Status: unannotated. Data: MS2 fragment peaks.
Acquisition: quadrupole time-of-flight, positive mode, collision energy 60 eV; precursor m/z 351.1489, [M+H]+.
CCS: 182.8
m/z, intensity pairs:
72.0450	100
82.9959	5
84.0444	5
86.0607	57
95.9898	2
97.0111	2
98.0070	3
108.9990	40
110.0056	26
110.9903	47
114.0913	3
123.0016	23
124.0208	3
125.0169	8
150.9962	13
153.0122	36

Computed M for [M+H]+: 351.1489 - 1.0073 = 350.1416
Note: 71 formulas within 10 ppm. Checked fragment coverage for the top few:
C16H22N4O3S +1.0 ppm, 100%
C13H23FN4O4S -2.2 ppm, 96%
C11H23ClN8OS +3.5 ppm, 96%
C10H23N8O2PS +4.0 ppm, 100%
Fragment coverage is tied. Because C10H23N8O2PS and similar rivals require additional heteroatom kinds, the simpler C16H22N4O3S is chosen (+1.0 ppm; RDBE 8).
Reading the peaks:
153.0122 C6H5N2OS+, loss of C10H18N2O2
150.9962 C6H3N2OS+, loss of C10H20N2O2
123.0016 C5H3N2S+, loss of C11H20N2O3
86.0607 C4H8NO+, loss of C12H15N3O2S
72.0450 C3H6NO+, loss of C13H17N3O2S
Bond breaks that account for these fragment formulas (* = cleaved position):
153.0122 *c1nnc(-c2cccs2)o1
150.9962 *c1nnc(-c2cccs2)o1
72.0450 *C(=O)N(*)CC
Record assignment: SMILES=CCN(C(=O)N1CCOCC1c1nnc(-c2cccs2)o1)C(C)C; formula=C16H22N4O3S
